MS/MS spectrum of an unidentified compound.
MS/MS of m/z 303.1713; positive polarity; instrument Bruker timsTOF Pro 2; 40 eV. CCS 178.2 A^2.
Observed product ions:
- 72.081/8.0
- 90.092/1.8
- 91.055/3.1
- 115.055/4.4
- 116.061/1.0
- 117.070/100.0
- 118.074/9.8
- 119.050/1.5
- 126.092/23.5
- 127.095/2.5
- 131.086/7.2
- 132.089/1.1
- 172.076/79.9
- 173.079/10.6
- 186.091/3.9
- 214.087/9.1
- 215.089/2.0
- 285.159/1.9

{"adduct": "[M+H]+", "formula": "C17H22N2O3", "smiles": "Cc1ccc(-c2cnc(CCC(=O)N(C)C(C)CO)o2)cc1", "name": "N-(1-hydroxypropan-2-yl)-N-methyl-3-[5-(4-methylphenyl)-1,3-oxazol-2-yl]propanamide"}
